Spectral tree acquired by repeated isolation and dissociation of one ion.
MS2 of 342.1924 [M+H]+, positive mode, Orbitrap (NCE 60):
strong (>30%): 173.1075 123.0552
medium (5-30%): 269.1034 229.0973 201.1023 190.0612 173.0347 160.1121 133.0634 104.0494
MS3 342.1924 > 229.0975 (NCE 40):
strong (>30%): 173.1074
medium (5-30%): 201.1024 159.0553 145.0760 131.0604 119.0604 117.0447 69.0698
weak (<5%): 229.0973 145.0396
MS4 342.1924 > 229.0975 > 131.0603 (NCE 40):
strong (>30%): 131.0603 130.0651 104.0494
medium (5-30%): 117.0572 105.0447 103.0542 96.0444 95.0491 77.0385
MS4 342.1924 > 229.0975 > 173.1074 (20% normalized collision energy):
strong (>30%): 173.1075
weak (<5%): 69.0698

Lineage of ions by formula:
C18H24N5O2+ -(C5H11N3)-> C13H13N2O2+ -(C5H6O2)-> C8H7N2+
C18H24N5O2+ -(C5H11N3)-> C13H13N2O2+ -(C2O2)-> C11H13N2+
Q: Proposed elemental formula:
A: C18H23N5O2
Q: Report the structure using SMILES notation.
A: Cc1cc(C(=O)Nc2ccc(C(N)=O)c(N3CCCCC3)c2)n(C)n1
